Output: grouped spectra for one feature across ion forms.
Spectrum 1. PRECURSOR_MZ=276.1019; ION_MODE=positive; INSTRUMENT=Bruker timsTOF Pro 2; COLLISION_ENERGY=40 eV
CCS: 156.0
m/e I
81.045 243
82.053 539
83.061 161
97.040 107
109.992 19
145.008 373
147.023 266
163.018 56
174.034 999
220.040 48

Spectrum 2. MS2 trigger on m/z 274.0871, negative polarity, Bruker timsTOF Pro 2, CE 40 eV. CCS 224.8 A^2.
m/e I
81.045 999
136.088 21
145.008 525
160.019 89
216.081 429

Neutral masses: 275.0946 from 276.1019 as [M+H]+; 275.0944 from 274.0871 as [M-H]-.
Proposed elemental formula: C10H17N3O4S. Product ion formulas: from the [M-H]- precursor, 216.081 C8H14N3O2S-; 160.019 C4H6N3O2S-; 145.008 C4H5N2O2S-; 81.045 C4H5N2-. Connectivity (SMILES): CCC(C)N(CC(=O)O)S(=O)(=O)c1ccnn1C.
